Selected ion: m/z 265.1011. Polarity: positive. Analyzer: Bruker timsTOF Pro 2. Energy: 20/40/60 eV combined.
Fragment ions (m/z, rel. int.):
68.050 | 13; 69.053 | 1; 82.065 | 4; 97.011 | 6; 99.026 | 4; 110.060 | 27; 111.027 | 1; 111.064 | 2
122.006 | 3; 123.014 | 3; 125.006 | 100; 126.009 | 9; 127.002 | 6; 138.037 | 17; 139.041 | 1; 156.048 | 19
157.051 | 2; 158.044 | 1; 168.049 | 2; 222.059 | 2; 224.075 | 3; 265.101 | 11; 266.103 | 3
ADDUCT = [M+H]+
FORMULA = C13H16N2O2S
GROUPS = amide, thiophene
SMILES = Cc1ccc(C(=O)N(C)Cc2c(C)noc2C)s1
